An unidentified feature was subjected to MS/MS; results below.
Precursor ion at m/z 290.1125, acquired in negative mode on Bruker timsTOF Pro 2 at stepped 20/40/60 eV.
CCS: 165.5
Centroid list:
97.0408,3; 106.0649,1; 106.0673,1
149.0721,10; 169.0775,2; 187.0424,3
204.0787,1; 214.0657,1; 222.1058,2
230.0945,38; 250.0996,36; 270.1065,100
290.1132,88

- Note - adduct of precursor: [M-H]-
- Provide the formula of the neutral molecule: C12H16F3N3O2
- Canonical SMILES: Cn1cc(C(=O)N2CCCC(CC(F)(F)F)C2)[nH]c1=O
